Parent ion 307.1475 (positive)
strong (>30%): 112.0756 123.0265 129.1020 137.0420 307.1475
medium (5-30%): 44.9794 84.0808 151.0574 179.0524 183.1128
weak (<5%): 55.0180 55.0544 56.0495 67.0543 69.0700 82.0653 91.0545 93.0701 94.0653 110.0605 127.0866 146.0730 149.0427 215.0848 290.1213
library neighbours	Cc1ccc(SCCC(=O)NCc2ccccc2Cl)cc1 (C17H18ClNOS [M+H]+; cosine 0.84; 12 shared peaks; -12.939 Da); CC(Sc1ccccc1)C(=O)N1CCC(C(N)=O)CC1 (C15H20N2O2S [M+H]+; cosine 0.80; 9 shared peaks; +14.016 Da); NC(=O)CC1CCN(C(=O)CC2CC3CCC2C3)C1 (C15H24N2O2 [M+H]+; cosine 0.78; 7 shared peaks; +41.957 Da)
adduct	[M+H]+
candidate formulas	C16H22N2O2S (+0.1 ppm), C14H16F2N6 (-0.7 ppm), C16H19F5 (-1.5 ppm); 13 CHNOPSFCl formulas within 5 ppm
formula	C16H22N2O2S
precursor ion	C16H23N2O2S+
fragments	129.1020 C6H13N2O+, 123.0265 C7H7S+, 112.0756 C6H10NO+
diagnostic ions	84.0808 = tetrahydropyridinium (piperidine type)
rdbe	7
smiles	Cc1ccc(SCCC(=O)N2CCC(C(N)=O)CC2)cc1
instrument	Orbitrap ID-X
collision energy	NCE 20/30/60 merged
